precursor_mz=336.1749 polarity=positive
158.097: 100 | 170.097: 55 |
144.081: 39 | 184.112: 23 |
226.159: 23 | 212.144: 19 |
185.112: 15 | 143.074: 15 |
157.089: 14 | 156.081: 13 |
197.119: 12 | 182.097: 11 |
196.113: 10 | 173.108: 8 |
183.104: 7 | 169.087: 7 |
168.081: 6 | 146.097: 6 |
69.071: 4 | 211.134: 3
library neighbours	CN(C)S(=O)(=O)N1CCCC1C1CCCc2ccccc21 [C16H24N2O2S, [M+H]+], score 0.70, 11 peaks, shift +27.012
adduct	[M+H]+
formula	C17H25N3O2S
rdbe	7
smiles	Cc1cccc2[nH]cc(CCNS(=O)(=O)N(C)C(C)C3CC3)c12
instrument	Bruker timsTOF Pro 2
collision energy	40 eV
ccs	174.2
